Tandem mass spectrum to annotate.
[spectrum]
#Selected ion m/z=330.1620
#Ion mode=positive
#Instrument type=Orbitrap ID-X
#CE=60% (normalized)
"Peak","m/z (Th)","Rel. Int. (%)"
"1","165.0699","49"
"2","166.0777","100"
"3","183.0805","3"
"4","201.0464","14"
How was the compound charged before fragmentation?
[M+H]+
What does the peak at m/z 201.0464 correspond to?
C13H10Cl+
Give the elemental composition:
C20H24ClNO
Superclass/class:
Diphenylmethanes
Which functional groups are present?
tertiary amine, benzene ring, piperidine, aryl chloride
SMILES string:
Clc1ccc(C(OCCN2CCCCC2)c2ccccc2)cc1
Compound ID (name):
cloperastine
